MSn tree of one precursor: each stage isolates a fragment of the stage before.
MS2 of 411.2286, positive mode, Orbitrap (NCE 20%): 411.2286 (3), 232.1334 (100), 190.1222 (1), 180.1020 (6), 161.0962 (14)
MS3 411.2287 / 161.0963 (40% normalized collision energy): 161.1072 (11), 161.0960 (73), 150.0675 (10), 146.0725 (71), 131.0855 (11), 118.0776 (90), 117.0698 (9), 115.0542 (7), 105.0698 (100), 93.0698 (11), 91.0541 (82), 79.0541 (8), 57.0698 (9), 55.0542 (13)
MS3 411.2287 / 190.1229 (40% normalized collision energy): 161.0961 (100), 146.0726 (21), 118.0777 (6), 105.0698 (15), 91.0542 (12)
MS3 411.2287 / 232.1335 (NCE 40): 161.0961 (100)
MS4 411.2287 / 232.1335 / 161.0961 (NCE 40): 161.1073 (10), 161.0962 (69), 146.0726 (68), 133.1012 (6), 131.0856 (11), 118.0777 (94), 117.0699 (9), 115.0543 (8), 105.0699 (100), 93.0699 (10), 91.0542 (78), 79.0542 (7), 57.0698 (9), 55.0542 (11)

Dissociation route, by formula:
C24H31N2O4+, minus C13H18N2O3 gives C11H13O+
C24H31N2O4+, minus C12H15NO3 gives C12H16NO+
C24H31N2O4+, minus C10H13NO2 gives C14H18NO2+, minus C3H5NO gives C11H13O+
Question: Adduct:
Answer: [M+H]+
Question: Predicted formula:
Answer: C24H30N2O4
Question: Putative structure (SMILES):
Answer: COC(=O)C(Cc1ccccc1)NC(=O)CCNC(=O)c1ccc(C(C)(C)C)cc1
